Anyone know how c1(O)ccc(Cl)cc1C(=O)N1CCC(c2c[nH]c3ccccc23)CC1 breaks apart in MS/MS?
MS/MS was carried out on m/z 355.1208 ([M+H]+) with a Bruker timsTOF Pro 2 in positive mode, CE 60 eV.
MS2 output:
72.984 <13>
82.065 <3>
84.081 <27>
99.000 <62>
106.066 <9>
118.067 <2>
126.996 <51>
129.071 <3>
130.066 <5>
143.074 <4>
144.081 <2>
154.990 <100>
156.081 <4>
168.083 <3>
184.113 <3>
Ion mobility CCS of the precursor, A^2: 189.0
